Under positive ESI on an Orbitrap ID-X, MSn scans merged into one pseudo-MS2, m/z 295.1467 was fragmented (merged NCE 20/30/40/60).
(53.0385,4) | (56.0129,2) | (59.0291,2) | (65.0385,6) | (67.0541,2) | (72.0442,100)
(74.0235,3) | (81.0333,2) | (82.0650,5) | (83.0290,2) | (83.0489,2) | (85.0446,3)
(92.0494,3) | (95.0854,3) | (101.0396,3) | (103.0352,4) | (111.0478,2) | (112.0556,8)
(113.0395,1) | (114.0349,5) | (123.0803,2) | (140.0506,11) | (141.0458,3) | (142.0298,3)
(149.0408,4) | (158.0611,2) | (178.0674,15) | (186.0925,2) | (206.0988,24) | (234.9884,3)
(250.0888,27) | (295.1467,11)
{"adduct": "[M+H]+", "neutral_mass": "294.1391", "formula": "C12H20F2N2O4", "fragments": "250.0888 C10H14F2NO4+, 206.0988 C9H14F2NO2+, 72.0442 C3H6NO+", "rdbe": "3", "smiles": "CCOC(=O)C(F)(F)C1(O)CCN(C(=O)N(C)C)CC1"}
